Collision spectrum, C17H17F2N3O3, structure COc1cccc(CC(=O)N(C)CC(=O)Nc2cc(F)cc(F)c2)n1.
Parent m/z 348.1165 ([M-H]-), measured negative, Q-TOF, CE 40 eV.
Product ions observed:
M/Z | RA | ion
---: | ---: | ---:
88.0186 | 3 | C6H2N-
128.0312 | 74 | C6H4F2N-
199.0684 | 100 | C9H9F2N2O-
219.0776 | 4 | C11H11N2O3-
